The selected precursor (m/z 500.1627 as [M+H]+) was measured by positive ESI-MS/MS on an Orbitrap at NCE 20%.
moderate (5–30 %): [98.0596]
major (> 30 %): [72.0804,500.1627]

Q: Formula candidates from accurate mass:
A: C15H27ClF5N7O2S (-0.3 ppm), C23H25F4N3O3S (+0.3 ppm), C25H29ClF3NO2S (-1.1 ppm), C18H32Cl2F4N3O2P (+1.8 ppm), C21H31ClN5O3PS (-3.9 ppm); 188 CHNOPSFCl formulas within 5 ppm
Q: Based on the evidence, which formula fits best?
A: C23H25F4N3O3S
Q: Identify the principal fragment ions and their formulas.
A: 98.0596 C5H8NO+; 72.0804 C4H10N+
Q: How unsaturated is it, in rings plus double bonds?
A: 11
Q: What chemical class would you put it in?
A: Organic acids and derivatives > Carboxylic acids and derivatives > Amino acids, peptides, and analogues
Q: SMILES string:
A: c1cc(CC(NS(=O)(=O)c2cc(F)c3c(c2)CCNC3)C(=O)N2CCCC2)cc(C(F)(F)F)c1
Q: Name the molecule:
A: PFI-2
